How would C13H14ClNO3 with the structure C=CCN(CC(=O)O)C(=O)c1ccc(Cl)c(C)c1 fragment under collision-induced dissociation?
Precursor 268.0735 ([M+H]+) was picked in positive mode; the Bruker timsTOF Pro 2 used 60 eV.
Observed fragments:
High, > 30 %: 89.0398, 99.0004, 125.0156. Mid, 5–30 %: 153.0107. Low, ≤ 5 %: 65.0397, 72.9847.
Ion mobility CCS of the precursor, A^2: 223.8
